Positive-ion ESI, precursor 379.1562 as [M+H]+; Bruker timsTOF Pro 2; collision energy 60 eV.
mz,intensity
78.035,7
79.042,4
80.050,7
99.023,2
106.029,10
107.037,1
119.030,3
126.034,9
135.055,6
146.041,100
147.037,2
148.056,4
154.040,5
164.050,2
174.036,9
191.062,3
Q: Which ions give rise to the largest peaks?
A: 174.036 C10H5FNO+; 146.041 C9H5FN+; 135.055 C7H7N2O+; 126.034 C9H4N+; 80.050 C5H6N+
Q: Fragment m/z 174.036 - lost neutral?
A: C11H15N3O
Q: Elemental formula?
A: C21H19FN4O2
Q: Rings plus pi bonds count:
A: 14
Q: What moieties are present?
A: amide; benzene ring; pyridine; piperidine; aryl fluoride
Q: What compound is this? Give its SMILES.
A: O=C(NC1CCN(C(=O)c2ccncc2)CC1)c1cnc2ccc(F)cc2c1
